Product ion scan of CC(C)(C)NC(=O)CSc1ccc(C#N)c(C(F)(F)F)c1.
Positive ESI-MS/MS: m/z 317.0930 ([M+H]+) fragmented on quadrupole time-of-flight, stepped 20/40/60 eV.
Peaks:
**Large** 261.0308 [C10H8F3N2OS+] 241.0248 [C10H7F2N2OS+] 216.0097 [C9H5F3NS+] 196.0037 152.0312 [C8H4F2N+]
**Medium** 146.0065
Collision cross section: 170.2
